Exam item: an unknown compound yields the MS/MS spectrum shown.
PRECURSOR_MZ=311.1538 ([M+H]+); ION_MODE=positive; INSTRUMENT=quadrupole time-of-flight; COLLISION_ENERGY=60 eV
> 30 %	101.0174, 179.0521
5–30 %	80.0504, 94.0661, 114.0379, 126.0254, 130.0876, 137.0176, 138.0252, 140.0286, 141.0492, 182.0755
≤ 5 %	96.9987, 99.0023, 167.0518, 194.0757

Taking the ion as [M+H]+, the neutral mass is 311.1538 - 1.0073 = 310.1465 Da.
Formula: C14H22N4O2S, +0.6 ppm, RDBE 6 (one of 28 candidates at 10 ppm).
Formulas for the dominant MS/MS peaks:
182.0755 C8H12N3S+, loss of C6H11NO2
140.0286 C5H6N3S+, loss of C9H17NO2
137.0176 C6H5N2S+, loss of C8H18N2O2
130.0876 C6H12NO2+, loss of C8H11N3S
80.0504 C5H6N+, loss of C9H17N3O2S
Fragment-to-structure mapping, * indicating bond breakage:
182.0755 *c1c(C(C)C)nc2sc(C)nn12
140.0286 *c1nc2sc(C)nn2c1*
130.0876 *CN1CCOCC1CO
The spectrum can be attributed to [(3R)-4-{[2-methyl-6-(propan-2-yl)imidazo[2,1-b][1,3,4]thiadiazol-5-yl]methyl}morpholin-3-yl]methanol, C14H22N4O2S, Cc1nn2c(CN3CCOCC3CO)c(C(C)C)nc2s1.
